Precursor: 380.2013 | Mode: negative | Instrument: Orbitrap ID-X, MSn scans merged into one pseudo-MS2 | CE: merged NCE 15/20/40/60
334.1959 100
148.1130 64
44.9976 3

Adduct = [M+HCOO]-
Formula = C18H29N3OS
Neutral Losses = CH2O2 (formic acid from the adduct) to 334.1959
Groups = tertiary amine; aniline nitrogen; benzene ring; morpholine
Smiles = CCCCc1ccc(NC(=S)NCCCN2CCOCC2)cc1
Name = 1-(4-butylphenyl)-3-[3-(morpholin-4-yl)propyl]thiourea
